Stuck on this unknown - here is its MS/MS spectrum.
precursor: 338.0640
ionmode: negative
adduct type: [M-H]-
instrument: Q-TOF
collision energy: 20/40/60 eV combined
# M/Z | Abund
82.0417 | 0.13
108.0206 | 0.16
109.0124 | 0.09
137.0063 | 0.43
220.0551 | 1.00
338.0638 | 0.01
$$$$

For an [M-H]- ion, the uncharged species has mass 338.0640 + 1.0073 = 339.0713 Da.
91 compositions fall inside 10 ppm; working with C14H17N3O3S2 (+0.4 ppm; RDBE 8).
Explained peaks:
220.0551 C10H10N3OS-, loss of C4H6O2S
137.0063 C7H5OS-, loss of C7H11N3O2S
109.0124 C6H5S-, loss of C8H11N3O3S
108.0206 C4H2N3O-, loss of C10H14O2S2
82.0417 C3H4N3-, loss of C11H12O3S2
Fragments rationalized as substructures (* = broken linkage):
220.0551 *n1nccc1NC(=O)Cc1ccc(C)s1
137.0063 *C(=O)Cc1ccc(C)s1
109.0124 *Cc1ccc(C)s1
108.0206 *C(=O)Nc1ccnn1*
This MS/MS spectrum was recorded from C1CS(=O)(=O)CC1n1nccc1NC(=O)Cc1ccc(C)s1, which has the formula C14H17N3O3S2.
Stereochemistry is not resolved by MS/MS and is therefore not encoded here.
